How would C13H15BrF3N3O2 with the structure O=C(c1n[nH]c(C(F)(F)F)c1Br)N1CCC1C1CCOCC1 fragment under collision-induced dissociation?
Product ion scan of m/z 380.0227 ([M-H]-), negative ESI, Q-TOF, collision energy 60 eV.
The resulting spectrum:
78.919 ... 100.0 Br-,
116.921 ... 9.6,
117.929 ... 80.0,
132.990 ... 4.6,
133.001 ... 3.5 C4F3N2-,
142.925 ... 31.7 C3BrN2-,
188.007 ... 3.4 C6HF3N3O-,
212.928 ... 27.7 C4HBrF3N2-,
267.934 ... 23.0 C6H2BrF3N3O-
CCS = 173.1
